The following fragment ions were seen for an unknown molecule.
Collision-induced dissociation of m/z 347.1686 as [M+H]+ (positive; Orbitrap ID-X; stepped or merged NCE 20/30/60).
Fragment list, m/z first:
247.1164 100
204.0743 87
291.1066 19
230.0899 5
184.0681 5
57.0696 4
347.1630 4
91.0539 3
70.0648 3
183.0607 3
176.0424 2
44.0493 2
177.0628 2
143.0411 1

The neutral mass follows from [M+H]+ as 347.1686 - 1.0073 = 346.1613 Da.
Mass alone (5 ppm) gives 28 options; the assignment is C15H21F3N4O2, error -1.0 ppm, RDBE 6.
Interpretation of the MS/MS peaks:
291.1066 C11H14F3N4O2+, loss of butene (C4H8)
247.1164 C10H14F3N4+, loss of a Boc group, as isobutene + CO2 (C5H8O2)
230.0899 C10H11F3N3+, loss of C5H11NO2
204.0743 C8H9F3N3+, loss of C7H13NO2
184.0681 C8H8F2N3+, loss of C7H14FNO2
70.0648 C4H8N+, loss of C11H14F3N3O2
57.0696 C4H9+, loss of C11H13F3N4O2; butyl cation
Putative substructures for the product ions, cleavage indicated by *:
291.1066 *OC(=O)N1CCN(c2nc(C)cc(C(F)(F)F)n2)CC1
247.1164 *N1CCN(c2nc(C)cc(C(F)(F)F)n2)CC1
230.0899 *CCN(CC*)c1nc(C)cc(C(F)(F)F)n1
57.0696 *C(C)(C)C
We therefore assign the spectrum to Cc1cc(C(F)(F)F)nc(N2CCN(C(=O)OC(C)(C)C)CC2)n1, a compound of formula C15H21F3N4O2.
